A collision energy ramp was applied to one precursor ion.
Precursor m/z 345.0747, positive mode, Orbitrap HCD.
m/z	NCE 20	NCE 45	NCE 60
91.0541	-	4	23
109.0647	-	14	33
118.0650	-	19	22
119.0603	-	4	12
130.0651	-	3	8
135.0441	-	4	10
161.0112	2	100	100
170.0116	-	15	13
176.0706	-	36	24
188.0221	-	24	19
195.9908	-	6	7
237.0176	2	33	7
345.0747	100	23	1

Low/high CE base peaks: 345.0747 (C16H14ClN4O3+) / 161.0112 (C5H6ClN2O2+).
1. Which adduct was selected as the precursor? [M+H]+
2. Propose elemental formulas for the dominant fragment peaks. 237.0176 C9H6ClN4O2+; 161.0112 C5H6ClN2O2+; 109.0647 C7H9O+; 91.0541 C7H7+
3. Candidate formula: C16H13ClN4O3
4. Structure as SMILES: COc1cnn(-c2cc(Oc3ccc(C)cc3)ncn2)c(=O)c1Cl
